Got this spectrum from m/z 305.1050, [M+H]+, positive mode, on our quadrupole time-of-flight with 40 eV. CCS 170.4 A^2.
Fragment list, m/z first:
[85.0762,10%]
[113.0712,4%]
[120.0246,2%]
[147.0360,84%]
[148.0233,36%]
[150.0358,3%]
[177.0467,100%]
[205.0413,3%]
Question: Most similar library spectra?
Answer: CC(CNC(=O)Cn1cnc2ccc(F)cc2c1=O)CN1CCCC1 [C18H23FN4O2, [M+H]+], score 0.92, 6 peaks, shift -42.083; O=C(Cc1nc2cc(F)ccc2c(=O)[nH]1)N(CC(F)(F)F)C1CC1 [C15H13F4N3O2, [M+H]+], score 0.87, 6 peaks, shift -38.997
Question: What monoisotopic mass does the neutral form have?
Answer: 304.0972
Question: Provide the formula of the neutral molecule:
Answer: C14H13FN4O3
Question: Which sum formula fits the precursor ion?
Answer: C14H14FN4O3+
Question: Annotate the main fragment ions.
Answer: 177.0467 C9H6FN2O+; 147.0360 C8H4FN2+; 85.0762 C4H9N2+
Question: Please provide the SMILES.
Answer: c1cc(F)c2ncn(CC(=O)N3CCNC(=O)C3)c(=O)c2c1
